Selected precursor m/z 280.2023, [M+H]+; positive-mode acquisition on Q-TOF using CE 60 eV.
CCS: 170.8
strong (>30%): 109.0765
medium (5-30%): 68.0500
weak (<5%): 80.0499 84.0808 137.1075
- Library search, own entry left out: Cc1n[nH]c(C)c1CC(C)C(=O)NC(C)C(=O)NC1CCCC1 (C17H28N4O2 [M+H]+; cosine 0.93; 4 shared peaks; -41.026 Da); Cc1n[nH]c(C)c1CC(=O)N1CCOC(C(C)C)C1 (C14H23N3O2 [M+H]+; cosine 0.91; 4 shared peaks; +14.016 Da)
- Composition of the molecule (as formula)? C15H25N3O2
- Which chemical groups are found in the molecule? amide, methoxy, pyrazole
- Deduced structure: C(NC(=O)C(C)Cc1c(C)n[nH]c1C)C1(OC)CCC1
